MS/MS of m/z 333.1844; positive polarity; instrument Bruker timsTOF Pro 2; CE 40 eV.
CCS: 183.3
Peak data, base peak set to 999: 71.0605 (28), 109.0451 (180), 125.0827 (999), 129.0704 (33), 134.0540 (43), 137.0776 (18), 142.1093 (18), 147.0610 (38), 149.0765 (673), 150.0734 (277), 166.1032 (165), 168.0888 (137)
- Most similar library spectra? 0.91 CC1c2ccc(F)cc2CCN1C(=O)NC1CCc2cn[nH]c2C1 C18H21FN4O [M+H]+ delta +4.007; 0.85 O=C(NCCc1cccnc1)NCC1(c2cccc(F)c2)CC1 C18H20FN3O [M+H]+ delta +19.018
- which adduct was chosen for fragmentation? [M+H]+
- Neutral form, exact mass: 332.1761
- Give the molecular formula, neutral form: C16H21FN6O
- Identify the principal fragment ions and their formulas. 166.1032 C10H13FN+, 150.0734 C9H9FN+, 149.0765 C10H10F+, 125.0827 C5H9N4+, 109.0451 C7H6F+
- What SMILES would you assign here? CC1c2ccc(F)cc2CCN1C(=O)NCc1nnc(N(C)C)[nH]1
